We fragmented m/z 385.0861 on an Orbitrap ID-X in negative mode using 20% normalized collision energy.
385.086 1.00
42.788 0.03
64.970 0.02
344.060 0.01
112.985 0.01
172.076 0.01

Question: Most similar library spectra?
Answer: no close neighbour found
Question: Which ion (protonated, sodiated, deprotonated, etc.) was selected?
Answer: [M-H]-
Question: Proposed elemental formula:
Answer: C19H18N2O5S
Question: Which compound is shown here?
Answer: N-[(2H-1,3-BENZODIOXOL-5-YL)METHYL]-4-(3,5-DIMETHYL-1,2-OXAZOL-4-YL)BENZENE-1-SULFONAMIDE
Question: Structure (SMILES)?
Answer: Cc1noc(C)c1-c1ccc(S(=O)(=O)NCc2ccc3c(c2)OCO3)cc1
